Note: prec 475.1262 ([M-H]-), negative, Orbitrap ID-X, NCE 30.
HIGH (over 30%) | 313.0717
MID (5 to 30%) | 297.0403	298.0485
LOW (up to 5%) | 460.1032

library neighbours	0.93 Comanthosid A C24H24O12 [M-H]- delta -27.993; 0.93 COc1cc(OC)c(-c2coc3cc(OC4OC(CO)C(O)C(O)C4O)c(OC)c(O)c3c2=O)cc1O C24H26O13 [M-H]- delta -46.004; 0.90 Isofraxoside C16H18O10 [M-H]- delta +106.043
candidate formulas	C17H30Cl2N2O9 (+1.3 ppm), C25H21F5N2S (-2.3 ppm), C18H28Cl2F6O3 (+3.2 ppm), C23H24O11 (+3.4 ppm), C13H27F2N8O3PS2 (-3.9 ppm); 197 CHNOPSFCl formulas within 5 ppm
formula	C23H24O11
fragments	313.0717 C17H13O6-; 298.0485 C16H10O6-; 297.0403 C16H9O6-
rdbe	12
class	Phenylpropanoids and polyketides > Flavonoids
np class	Shikimates and Phenylpropanoids / Flavonoids / Flavones
smiles	COc1ccc(-c2cc(=O)c3c(O)c(OC)c(OC4OC(CO)C(O)C(O)C4O)cc3o2)cc1
name	linaroside
reported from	Linaria sessilis, Linaria kokanica and 2 more
